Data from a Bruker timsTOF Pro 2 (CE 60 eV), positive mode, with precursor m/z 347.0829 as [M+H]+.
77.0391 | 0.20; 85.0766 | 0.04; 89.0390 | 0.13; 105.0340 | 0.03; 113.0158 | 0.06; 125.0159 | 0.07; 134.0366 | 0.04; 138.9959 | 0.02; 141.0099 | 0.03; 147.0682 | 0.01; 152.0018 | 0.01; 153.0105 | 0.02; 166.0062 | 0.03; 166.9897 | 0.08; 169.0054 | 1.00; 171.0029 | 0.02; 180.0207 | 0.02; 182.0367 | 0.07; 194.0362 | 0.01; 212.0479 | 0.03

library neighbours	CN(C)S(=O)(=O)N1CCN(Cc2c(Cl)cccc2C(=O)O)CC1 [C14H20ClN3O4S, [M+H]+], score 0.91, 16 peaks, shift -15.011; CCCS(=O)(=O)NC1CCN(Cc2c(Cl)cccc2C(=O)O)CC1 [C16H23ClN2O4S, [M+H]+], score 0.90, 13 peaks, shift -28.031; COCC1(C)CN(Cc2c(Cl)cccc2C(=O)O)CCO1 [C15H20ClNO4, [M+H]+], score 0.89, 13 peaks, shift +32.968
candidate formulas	C11H22O8S2 (0.0 ppm), C14H19ClN2O4S (+0.6 ppm), C10H17F6O4P (-3.6 ppm), C19H16ClFO3 (-4.6 ppm); 114 CHNOPSFCl formulas within 10 ppm
formula	C14H19ClN2O4S
fragments	169.0054 C8H6ClO2+; 89.0390 C7H5+; 77.0391 C6H5+
diagnostic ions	125.0159 = chlorobenzyl; 105.0340 = benzoyl; 77.0391 = phenyl
groups	carboxylic acid; tertiary amine; sulfonamide; benzene ring; piperazine; aryl chloride
smiles	Clc1cccc(C(=O)O)c1CN1CCN(S(C)(=O)=O)C(C)C1
